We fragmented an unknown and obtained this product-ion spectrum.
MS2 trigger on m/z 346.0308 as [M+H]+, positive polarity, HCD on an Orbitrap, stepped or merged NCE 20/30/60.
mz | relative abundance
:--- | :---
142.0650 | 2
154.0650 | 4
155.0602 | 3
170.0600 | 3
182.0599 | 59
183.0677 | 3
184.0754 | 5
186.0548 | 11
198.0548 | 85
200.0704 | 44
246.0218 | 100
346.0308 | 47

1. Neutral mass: 345.0242
2. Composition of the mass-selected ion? C15H12N3O3S2+
3. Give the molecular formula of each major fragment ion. 246.0218 C12H8NO3S+; 184.0754 C12H10NO+; 182.0599 C12H8NO+
4. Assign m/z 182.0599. C12H8NO+
5. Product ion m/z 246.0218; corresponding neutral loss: C3H4N2S
6. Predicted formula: C15H11N3O3S2
7. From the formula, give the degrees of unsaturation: 12
8. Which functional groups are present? lactam; aniline nitrogen; sulfonamide; benzene ring; thiazole
9. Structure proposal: c1ccc2c(S(=O)(=O)Nc3nccs3)ccc3c2c1C(=O)N3C
